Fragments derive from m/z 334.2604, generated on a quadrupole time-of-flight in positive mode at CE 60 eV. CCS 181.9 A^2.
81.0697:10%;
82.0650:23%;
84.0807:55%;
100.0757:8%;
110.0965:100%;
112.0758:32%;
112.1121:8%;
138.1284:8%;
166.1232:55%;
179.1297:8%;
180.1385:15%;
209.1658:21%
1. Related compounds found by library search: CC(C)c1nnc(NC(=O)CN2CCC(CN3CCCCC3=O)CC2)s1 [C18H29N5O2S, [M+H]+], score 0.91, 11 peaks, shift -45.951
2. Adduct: [M+H]+
3. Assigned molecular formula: C18H31N5O
4. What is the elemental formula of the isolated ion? C18H32N5O+
5. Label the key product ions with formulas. 209.1658 C12H21N2O+, 180.1385 C11H18NO+, 166.1232 C10H16NO+, 112.0758 C6H10NO+, 110.0965 C7H12N+, 84.0807 C5H10N+, 82.0650 C5H8N+, 81.0697 C6H9+
6. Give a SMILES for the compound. CC(C)(C)n1ncnc1CN1CCC(CN2CCCCC2=O)CC1
